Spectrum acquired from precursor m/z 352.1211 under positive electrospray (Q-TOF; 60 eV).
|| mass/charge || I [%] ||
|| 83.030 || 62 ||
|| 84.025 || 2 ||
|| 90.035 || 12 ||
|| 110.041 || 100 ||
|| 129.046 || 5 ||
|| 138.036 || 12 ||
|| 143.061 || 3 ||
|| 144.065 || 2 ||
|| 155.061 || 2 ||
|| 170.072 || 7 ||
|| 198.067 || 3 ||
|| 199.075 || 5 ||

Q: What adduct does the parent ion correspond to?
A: [M+H]+
Q: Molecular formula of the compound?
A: C18H14FN5O2
Q: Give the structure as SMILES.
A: Cc1cnc(F)cc1-c1nc(-c2cccc(-n3c(C)c[nH]c3=O)c2)no1
